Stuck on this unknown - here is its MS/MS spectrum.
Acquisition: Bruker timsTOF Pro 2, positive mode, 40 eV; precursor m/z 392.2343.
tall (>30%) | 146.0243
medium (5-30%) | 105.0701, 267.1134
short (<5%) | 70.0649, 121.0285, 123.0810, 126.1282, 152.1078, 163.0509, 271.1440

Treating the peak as [M+H]+ leaves a neutral of 392.2343 - 1.0073 = 391.2270 Da.
Tolerance 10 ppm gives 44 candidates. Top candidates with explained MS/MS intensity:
C21H30FN3O3 -0.2 ppm, 88%
C16H31ClFN7O +1.9 ppm, 90%
C24H29N3O2 +2.7 ppm, 97%
C21H33N3O2S -5.9 ppm, 88%
Assigned: C24H29N3O2; ppm error +2.7; rings + double bonds 12.
Working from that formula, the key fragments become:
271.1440 C16H19N2O2+, loss of C8H11N
267.1134 C16H15N2O2+, loss of C8H15N
152.1078 C9H14NO+, loss of C15H16N2O
146.0243 C8H4NO2+, loss of C16H26N2
126.1282 C8H16N+, loss of C16H14N2O2
105.0701 C8H9+, loss of C16H21N3O2
Pretty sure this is O=C(NCCc1ccccc1)c1ccc(NC(=O)N2CCCC3(CC2)CC3)cc1 - formula checks out as C24H29N3O2.
